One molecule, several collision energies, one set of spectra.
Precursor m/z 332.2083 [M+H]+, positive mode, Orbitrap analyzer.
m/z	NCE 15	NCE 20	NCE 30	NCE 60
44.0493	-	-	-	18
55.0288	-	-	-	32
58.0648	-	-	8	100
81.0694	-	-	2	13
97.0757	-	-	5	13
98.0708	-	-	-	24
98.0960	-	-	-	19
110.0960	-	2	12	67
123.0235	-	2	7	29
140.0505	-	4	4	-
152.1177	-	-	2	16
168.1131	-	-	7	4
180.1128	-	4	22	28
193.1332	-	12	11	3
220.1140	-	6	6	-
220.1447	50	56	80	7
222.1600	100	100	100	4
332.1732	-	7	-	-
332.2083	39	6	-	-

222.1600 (C12H20N3O+) is most intense at low collision energy but is overtaken by 58.0648 (C3H8N+) at high collision energy.
{"fragments": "222.1600 C12H20N3O+, 180.1128 C9H14N3O+, 152.1177 C8H14N3+, 110.0960 C7H12N+, 98.0960 C6H12N+, 98.0708 C4H8N3+, 97.0757 C5H9N2+, 81.0694 C6H9+", "formula": "C17H25N5O2", "smiles": "c1(OCC2CCCN(Cc3nc(C(C)C)no3)C2)ncc(C)cn1"}
